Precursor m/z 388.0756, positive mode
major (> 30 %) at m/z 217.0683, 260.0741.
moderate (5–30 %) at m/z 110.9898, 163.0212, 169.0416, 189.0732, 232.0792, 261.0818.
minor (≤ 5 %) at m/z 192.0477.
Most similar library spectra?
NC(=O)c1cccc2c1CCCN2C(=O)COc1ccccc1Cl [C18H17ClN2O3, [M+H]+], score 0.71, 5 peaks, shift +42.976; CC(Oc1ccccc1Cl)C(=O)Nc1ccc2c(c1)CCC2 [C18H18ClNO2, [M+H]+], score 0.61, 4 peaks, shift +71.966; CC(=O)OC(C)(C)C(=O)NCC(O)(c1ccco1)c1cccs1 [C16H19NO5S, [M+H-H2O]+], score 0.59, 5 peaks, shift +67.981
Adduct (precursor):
[M+H-H2O]+
Possible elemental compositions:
C14H15N9O2S2 (-0.3 ppm), C15H14F3N3O7 (+1.2 ppm), C20H20ClNO4S (-3.1 ppm), C22H16FN3S2 (+4.7 ppm); 103 CHNOPSFCl formulas within 5 ppm
What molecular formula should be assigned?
C20H20ClNO4S
Fragment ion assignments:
261.0818 C14H15NO2S+; 260.0741 C14H14NO2S+; 232.0792 C13H14NOS+
Structure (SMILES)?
O=C(NCC(O)c1ccc(-c2ccsc2)o1)C(C)(C)Oc1ccc(Cl)cc1
Which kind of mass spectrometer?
Orbitrap ID-X
Collision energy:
NCE 20
